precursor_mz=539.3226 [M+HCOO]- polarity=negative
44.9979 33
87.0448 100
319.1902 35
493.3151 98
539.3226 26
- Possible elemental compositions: C28H46O7 (+0.1 ppm), C23H43N8O2P (-0.5 ppm), C25H47FO8 (-2.2 ppm); 43 CHNOPSFCl formulas within 5 ppm
- Anyone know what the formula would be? C28H46O7
- So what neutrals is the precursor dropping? CH2O2 (formic acid from the adduct) to 493.3151
- What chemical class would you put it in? Steroids and steroid derivatives / Bile acids, alcohols and derivatives
- Identify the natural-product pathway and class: Terpenoids / Steroids
- What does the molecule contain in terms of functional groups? ketone; alcohol; steroid-type tetracycle
- What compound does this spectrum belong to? Panuosterone
- Top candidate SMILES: CC(C)C(C)(O)CC(O)C(C)(O)C1CCC2(O)C3=CC(=O)C4CC(O)C(O)CC4(C)C3CCC12C
- MS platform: Orbitrap ID-X
- Collision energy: NCE 20
